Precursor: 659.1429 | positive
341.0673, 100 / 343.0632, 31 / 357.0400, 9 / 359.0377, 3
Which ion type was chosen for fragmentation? [2M+Na]+. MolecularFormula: C16H15ClN2O3. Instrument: Bruker timsTOF Pro 2. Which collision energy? 20 eV. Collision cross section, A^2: 237.9.
